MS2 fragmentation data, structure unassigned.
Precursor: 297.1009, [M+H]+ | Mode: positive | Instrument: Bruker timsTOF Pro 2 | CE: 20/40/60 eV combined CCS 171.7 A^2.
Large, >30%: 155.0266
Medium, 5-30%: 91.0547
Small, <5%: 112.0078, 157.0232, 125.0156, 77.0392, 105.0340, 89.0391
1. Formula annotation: C14H17ClN2O3
2. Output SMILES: COc1ccc(CN2CC3(C2)CN(C)C(=O)O3)c(Cl)c1
